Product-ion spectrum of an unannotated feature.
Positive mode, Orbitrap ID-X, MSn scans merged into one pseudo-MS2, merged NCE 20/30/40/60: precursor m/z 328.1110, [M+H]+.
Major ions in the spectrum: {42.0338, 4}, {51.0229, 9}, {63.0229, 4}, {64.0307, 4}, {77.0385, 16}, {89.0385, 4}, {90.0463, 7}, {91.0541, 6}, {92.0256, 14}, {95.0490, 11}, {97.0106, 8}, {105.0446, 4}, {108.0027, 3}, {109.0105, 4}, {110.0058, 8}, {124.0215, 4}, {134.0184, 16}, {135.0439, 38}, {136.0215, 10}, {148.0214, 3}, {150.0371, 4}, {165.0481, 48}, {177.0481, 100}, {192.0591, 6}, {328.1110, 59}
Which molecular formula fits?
C17H17N3O2S
Give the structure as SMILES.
c1csc(-c2cc(CNC(=O)c3ccccc3OC)n(C)n2)c1
